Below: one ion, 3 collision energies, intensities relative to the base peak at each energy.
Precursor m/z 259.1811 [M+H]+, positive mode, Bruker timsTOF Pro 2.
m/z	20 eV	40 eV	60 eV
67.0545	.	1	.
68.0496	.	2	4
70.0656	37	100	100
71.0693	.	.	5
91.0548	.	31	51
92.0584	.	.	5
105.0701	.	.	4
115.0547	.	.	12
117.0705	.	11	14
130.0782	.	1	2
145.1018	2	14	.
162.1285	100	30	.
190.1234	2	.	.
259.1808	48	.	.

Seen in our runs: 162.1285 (C11H16N+) tops the low-energy scan, 70.0656 (C4H8N+) tops the high-energy scan.
Peak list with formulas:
162.1285 C11H16N+, 145.1018 C11H13+, 117.0705 C9H9+, 115.0547 C9H7+, 91.0548 C7H7+, 70.0656 C4H8N+
Candidate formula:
C16H22N2O
2D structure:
O=C(C1CCCN1)N1CCCC1Cc1ccccc1
